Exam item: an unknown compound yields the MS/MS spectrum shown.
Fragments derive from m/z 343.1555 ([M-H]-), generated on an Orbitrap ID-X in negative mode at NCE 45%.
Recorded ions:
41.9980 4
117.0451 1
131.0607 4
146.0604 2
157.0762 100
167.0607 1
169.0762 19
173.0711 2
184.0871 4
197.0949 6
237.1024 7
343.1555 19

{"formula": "C21H20N4O", "smiles": "Cn1cc(C(=O)N2CCCC2c2nc3ccccc3[nH]2)c2ccccc21"}
